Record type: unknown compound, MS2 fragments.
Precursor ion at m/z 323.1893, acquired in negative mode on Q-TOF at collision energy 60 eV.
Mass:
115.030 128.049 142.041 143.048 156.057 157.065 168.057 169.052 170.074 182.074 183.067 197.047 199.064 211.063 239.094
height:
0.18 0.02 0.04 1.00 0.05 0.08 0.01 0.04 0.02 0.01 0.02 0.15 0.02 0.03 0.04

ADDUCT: [M-H]-
FORMULA: C19H24N4O
SMILES: n1cnc(-c2cccc(C(=O)N(CC3CCCCC3)C3CC3)c2)[nH]1
